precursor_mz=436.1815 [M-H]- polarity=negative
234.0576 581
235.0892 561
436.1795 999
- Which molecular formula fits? C23H27N5O2S
- Name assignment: 1-ETHYL-N-{3-[2-(1-PROPYL-1H-1,3-BENZODIAZOL-2-YL)ETHYL]PHENYL}-1H-PYRAZOLE-4-SULFONAMIDE
- Can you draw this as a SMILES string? n1c(CCc2cccc(NS(=O)(=O)c3cnn(CC)c3)c2)n(CCC)c2ccccc12
- Which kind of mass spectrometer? Orbitrap ID-X
- CE: NCE 20%
